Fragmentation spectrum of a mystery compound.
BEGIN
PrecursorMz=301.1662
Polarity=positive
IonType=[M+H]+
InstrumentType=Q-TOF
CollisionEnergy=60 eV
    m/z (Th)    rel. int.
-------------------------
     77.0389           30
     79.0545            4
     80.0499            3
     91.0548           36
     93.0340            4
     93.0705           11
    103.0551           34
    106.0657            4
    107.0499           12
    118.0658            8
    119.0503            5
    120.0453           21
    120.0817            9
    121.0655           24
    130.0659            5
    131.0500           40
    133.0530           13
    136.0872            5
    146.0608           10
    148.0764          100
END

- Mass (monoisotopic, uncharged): 300.1586
- Deduce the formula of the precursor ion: C16H21N4O2+
- Fragmentation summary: 148.0764 C9H10NO+, 131.0500 C9H7O+, 91.0548 C7H7+
- Note: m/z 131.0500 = C9H7O+
- Elemental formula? C16H20N4O2
- RDB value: 9
- Groups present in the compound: amide; secondary amine; benzene ring; pyrazole
- In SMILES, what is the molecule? O=C(C1NCCOc2ccccc21)N(CC)c1cnn(C)c1
- What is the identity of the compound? N-ethyl-N-(1-methyl-1H-pyrazol-4-yl)-2,3,4,5-tetrahydro-1,4-benzoxazepine-5-carboxamide
